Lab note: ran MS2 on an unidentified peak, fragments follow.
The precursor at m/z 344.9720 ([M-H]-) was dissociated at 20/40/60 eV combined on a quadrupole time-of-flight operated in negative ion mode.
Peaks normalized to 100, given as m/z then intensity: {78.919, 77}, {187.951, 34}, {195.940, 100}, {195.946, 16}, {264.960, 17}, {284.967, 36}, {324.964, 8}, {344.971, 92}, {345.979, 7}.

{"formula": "C12H12BrFN2O2S", "smiles": "O=C(Nc1cc(Br)ccc1F)C(=O)N1CCSCC1"}
